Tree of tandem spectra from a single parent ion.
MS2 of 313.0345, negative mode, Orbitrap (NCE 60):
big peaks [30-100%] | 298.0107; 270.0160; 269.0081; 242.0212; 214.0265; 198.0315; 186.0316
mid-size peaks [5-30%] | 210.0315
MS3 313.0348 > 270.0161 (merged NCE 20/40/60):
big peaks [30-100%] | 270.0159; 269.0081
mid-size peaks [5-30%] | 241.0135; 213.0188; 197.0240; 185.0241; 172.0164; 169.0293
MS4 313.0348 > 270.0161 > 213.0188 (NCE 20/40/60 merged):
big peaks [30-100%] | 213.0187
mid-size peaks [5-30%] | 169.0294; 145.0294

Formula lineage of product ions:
C16H9O7- -(C2H3O)-> C14H6O6-
{"adduct": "[M-H]-", "formula": "C16H10O7", "smiles": "COc1cc(O)c2c(c1)oc(=O)c1c3cc(O)c(O)cc3oc21", "name": "Wedelolactone", "main_family": "Asteraceae"}
